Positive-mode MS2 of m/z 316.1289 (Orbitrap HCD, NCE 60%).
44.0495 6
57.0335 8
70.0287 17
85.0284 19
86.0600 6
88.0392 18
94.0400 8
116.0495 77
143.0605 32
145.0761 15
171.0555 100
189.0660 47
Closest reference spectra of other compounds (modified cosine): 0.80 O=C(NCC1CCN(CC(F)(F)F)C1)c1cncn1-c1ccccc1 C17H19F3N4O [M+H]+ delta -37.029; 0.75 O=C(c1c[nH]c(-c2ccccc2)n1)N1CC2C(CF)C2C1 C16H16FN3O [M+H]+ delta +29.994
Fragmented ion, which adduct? [M+H]+
Monoisotopic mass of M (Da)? 315.1219
Formula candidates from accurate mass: C16H17N3O4 (-0.9 ppm), C12H21F3NO3P (+1.6 ppm), C10H18N7O3P (+2.4 ppm), C17H18FN3S (+3.4 ppm), C9H23ClN5O3P (-3.4 ppm); 21 CHNOPSFCl formulas within 5 ppm
What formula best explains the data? C16H17N3O4
Major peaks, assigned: 171.0555 C10H7N2O+; 143.0605 C9H7N2+; 85.0284 C4H5O2+
Proposed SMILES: n1(-c2ccccc2)cncc1C(=O)N1CCOC(CC(=O)O)C1
